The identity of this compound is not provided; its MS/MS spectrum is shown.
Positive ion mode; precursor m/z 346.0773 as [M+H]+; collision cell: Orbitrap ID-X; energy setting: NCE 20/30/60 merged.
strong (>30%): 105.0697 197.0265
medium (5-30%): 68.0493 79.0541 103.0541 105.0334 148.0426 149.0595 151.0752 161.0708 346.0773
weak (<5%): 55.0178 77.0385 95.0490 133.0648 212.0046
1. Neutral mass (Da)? 345.0705
2. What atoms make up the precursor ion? C14H20NO5S2+
3. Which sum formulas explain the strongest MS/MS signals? 197.0265 C9H9O3S+, 105.0697 C8H9+, 79.0541 C6H7+
4. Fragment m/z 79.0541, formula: C6H7+
5. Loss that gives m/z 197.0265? C5H11NO2S
6. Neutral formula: C14H19NO5S2
7. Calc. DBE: 6
8. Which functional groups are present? sulfonamide, benzene ring, pyrrolidine
9. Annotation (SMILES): C1CC(S(C)(=O)=O)CN1S(=O)(=O)c1ccc2c(c1)CCCO2
